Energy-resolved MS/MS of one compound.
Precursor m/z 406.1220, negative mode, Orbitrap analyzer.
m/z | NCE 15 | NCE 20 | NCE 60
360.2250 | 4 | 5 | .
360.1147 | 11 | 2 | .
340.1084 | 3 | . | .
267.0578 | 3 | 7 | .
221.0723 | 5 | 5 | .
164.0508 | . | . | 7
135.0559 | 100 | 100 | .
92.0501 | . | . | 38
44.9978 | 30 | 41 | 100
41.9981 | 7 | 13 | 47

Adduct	[M+HCOO]-
Fragments	360.1147 C18H16F2N3O3-, 135.0559 C7H7N2O-, 92.0501 C6H6N-, 41.9981 CNO-
Formula	C18H17F2N3O3
Smiles	c1(NC(=O)NC2C(=O)NCC2c2c(F)cc(OC)cc2F)ccccc1
